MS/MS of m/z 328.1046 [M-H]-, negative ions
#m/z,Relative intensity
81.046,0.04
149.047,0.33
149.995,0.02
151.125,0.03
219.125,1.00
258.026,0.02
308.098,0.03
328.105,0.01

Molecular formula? C13H17F2N5OS
SMILES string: CCC(CC)n1nc(C(=O)Nc2nnc(C(F)F)s2)cc1C
Instrument: Bruker timsTOF Pro 2
CE: 40 eV
Collision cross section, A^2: 183.1
